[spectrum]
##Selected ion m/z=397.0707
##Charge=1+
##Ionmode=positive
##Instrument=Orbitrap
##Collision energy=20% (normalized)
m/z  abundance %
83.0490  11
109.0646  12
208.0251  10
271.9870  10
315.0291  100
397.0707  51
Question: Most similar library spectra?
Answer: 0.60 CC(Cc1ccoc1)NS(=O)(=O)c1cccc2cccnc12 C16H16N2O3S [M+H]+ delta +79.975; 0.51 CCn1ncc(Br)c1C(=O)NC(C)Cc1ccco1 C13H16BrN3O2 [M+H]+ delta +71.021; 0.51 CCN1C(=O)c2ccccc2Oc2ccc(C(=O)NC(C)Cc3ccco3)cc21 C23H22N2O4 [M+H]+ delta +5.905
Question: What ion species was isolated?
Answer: [M+H]+
Question: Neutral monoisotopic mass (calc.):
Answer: 396.0636
Question: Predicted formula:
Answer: C17H20N2O3S3
Question: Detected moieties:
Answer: sulfonamide; furan; thiophene; thiazole
Question: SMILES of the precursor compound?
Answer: Cc1nc(-c2cc(S(=O)(=O)NC(C)Cc3ccco3)c(C)s2)sc1C
Question: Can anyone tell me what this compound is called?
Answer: 5-(4,5-dimethyl-1,3-thiazol-2-yl)-N-[1-(furan-2-yl)propan-2-yl]-2-methylthiophene-3-sulfonamide
